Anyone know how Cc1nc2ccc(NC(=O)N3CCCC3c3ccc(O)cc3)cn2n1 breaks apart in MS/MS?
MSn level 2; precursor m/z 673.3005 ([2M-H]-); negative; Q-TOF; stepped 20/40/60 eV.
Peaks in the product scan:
162.0922:26 (C10H12NO-); 173.0463:13 (C8H5N4O-); 242.1054:84 (C12H12N5O-); 336.1461:100 (C18H18N5O2-)
CCS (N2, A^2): 271.0
